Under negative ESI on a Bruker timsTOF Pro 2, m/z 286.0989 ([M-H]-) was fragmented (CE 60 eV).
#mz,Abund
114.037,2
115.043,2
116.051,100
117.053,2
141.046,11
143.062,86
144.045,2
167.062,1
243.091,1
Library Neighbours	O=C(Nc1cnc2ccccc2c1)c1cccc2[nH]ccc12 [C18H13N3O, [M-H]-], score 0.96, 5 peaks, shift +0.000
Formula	C18H13N3O
Precursor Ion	C18H12N3O-
Fragments	143.062 C9H7N2-; 141.046 C9H5N2-; 116.051 C8H6N-
Rdbe	14
Smiles	O=C(Nc1cnc2ccccc2c1)c1cccc2cc[nH]c12
